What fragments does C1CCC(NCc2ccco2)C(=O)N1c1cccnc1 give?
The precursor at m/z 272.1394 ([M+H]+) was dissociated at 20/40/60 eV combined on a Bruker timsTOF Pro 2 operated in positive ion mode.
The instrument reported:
LESS ABUNDANT: m/z 147.092 [C9H11N2+]; 204.113 [C11H14N3O+]
ABUNDANT: m/z 81.034 [C5H5O+]; 272.140 [C15H18N3O2+]
